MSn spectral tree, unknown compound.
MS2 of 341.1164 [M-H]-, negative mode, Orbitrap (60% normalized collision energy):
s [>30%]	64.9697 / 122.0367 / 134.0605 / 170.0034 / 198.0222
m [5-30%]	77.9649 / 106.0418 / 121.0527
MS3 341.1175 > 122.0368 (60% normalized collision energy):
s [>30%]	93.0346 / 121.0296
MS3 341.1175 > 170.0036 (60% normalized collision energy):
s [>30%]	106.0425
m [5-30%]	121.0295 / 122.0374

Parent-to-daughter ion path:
C15H21N2O5S- -(C8H15N2O2)-> C7H6O3S-
1. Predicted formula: C15H22N2O5S
2. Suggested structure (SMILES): C1CN(CC(=O)O)CCN(S(=O)(=O)c2ccc(OC)c(C)c2)C1
